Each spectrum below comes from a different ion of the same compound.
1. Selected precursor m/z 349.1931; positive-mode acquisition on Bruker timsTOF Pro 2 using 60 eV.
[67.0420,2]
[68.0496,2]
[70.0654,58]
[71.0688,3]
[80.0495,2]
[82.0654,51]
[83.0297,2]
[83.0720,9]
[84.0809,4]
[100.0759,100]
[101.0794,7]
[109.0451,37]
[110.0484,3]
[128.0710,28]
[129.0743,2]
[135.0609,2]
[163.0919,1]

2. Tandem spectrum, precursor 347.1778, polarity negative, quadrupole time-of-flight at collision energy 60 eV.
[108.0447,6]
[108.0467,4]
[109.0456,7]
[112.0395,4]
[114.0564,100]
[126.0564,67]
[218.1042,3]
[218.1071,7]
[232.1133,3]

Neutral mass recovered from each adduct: 348.1858 from 349.1931 as [M+H]+; 348.1851 from 347.1778 as [M-H]-.
Best-fit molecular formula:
C19H25FN2O3
Annotate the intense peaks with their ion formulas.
from the [M-H]- precursor, 126.0564 C6H8NO2-; 114.0564 C5H8NO2-; 112.0395 C5H6NO2-; 109.0456 C7H6F-; 108.0447 C6H6NO-
Deduced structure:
O=C(CN1CCCC1C(=O)O)NCC1(c2ccc(F)cc2)CCCC1
